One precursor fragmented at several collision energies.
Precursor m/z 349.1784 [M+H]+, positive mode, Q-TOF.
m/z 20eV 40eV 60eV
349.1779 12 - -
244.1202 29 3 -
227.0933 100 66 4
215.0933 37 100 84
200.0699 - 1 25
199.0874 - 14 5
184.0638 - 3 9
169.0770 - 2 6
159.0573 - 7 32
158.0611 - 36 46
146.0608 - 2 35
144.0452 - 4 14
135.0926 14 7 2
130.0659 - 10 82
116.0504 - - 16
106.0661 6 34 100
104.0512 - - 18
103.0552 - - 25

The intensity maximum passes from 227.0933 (C12H11N4O+) at low energy to 106.0661 (C7H8N+) at high energy.
Q: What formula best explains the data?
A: C19H20N6O
Q: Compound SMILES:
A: Cc1ccc2c(c1)c(=O)n(C)c1nnc(CNC(C)c3cccnc3)n21
